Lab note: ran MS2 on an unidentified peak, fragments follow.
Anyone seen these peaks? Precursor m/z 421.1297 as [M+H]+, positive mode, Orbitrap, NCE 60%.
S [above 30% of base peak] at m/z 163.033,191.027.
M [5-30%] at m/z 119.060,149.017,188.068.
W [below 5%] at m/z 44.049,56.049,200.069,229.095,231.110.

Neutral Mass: 420.1232
Fragments: 231.110 C11H14F3N2+, 191.027 C9H7N2OS+, 188.068 C9H9F3N+, 163.033 C8H7N2S+, 149.017 C7H5N2S+, 119.060 C7H7N2+
Formula: C20H19F3N4OS
Groups: amide; aniline nitrogen; thioether; benzene ring; piperazine; imidazole; trifluoromethyl
Smiles: c1cccc2[nH]c(SCC(=O)N3CCN(c4cccc(C(F)(F)F)c4)CC3)nc12
Name: 2-[(2-oxo-2-{4-[3-(trifluoromethyl)phenyl]-1-piperazinyl}ethyl)sulfanyl]-1H-benzimidazole
